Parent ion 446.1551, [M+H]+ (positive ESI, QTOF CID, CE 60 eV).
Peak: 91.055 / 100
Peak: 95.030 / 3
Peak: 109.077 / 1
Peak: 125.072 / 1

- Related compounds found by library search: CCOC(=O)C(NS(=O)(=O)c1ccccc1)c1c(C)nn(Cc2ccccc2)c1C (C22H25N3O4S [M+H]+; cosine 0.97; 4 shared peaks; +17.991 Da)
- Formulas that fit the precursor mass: C22H24FN3O4S (+1.5 ppm), C21H23N3O8 (-1.6 ppm), C14H28F4NO8P (-2.3 ppm), C17H30F2NO6PS (-4.8 ppm), C19H32Cl2F2NO2P (-8.4 ppm); 221 CHNOPSFCl formulas within 10 ppm
- Deduce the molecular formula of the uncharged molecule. C22H24FN3O4S
- Formula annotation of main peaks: 95.030 C6H4F+
- Identify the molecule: ethyl 2-(1-benzyl-3,5-dimethyl-1H-pyrazol-4-yl)-2-(4-fluorobenzenesulfonamido)acetate
- Proposed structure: CCOC(=O)C(NS(=O)(=O)c1ccc(F)cc1)c1c(C)nn(Cc2ccccc2)c1C
